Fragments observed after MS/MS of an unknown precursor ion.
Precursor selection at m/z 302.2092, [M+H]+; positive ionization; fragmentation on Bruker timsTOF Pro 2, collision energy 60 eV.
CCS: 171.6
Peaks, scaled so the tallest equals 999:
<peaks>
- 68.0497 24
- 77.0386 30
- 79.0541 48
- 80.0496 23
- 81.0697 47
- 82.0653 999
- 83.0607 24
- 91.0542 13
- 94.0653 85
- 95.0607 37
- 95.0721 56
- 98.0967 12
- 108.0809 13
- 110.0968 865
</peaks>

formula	C15H23N7
groups	tertiary amine, piperidine, pyrazole
smiles	Cc1cnn(CC2CCCCN2Cc2nnnn2C2CC2)c1
